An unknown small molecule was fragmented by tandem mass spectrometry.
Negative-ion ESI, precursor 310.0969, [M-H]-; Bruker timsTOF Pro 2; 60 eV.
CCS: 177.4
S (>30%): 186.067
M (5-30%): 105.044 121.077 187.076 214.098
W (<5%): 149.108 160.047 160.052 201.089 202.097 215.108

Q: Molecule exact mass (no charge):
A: 311.1037
Q: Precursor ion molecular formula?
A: C14H17ClN3O3-
Q: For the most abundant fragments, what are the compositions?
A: 214.098 C12H12N3O-, 186.067 C10H8N3O-, 121.077 C7H9N2-
Q: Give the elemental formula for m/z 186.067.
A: C10H8N3O-
Q: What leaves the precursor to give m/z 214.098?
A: C2H5ClO2
Q: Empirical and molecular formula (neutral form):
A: C14H18ClN3O3
Q: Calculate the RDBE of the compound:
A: 7
Q: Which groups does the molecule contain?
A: carboxylic acid; amide; pyrimidine; aryl chloride
Q: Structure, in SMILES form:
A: CC(C)c1ncc(Cl)c(C(=O)NC2(C(=O)O)CCCC2)n1
